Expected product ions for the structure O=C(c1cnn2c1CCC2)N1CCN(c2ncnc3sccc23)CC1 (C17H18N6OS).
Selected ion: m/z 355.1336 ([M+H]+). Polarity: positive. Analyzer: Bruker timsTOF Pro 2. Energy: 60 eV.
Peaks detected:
204.1131 52
161.0713 33
148.0212 31
135.0557 999
107.0606 49
80.0497 128
